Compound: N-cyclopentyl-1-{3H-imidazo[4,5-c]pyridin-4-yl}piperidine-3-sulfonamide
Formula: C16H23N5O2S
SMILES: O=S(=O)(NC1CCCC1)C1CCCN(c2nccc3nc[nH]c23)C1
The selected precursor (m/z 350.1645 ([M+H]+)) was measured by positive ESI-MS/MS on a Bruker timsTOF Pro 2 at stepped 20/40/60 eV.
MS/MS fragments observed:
118.040:12[C6H4N3+] 120.056:3[C6H6N3+] 133.064:3 135.067:4[C6H7N4+] 147.067:26[C7H7N4+] 159.067:9[C8H7N4+] 172.076:5 173.083:61[C9H9N4+] 187.098:3[C10H11N4+] 201.114:100[C11H13N4+] 265.076:8[C11H13N4O2S+] 350.165:84[C16H24N5O2S+]
